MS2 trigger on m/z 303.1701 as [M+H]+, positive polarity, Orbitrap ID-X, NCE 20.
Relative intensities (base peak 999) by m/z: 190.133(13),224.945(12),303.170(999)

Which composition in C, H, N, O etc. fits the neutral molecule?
C17H22N2O3
What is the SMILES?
COc1cc2nccc(N3CCC(CO)CC3)c2cc1OC
Can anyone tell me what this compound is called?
[1-(6,7-dimethoxyquinolin-4-yl)piperidin-4-yl]methanol
